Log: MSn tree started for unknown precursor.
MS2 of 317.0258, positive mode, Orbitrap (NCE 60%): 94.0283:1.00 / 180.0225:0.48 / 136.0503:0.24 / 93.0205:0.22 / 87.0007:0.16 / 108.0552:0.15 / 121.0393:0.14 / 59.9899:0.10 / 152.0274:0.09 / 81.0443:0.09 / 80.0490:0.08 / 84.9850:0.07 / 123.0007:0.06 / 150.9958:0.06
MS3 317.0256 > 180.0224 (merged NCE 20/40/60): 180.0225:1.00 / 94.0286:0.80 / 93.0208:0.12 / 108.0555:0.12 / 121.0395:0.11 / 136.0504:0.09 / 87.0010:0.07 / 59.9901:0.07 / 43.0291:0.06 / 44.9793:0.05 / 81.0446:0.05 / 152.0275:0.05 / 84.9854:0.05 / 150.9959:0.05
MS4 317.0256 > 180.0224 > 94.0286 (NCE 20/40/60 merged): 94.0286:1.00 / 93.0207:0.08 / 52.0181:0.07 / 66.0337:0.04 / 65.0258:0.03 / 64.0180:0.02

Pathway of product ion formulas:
C14H10ClN4OS+ -(C7H4ClN)-> C7H6N3OS+
adduct: [M+H]+
formula: C14H9ClN4OS
smiles: Clc1ccccc1C1=Nn2c(nnc2-c2ccco2)SC1
name: 6-(2-chlorophenyl)-3-(furan-2-yl)-7H-[1,2,4]triazolo[3,4-b][1,3,4]thiadiazine
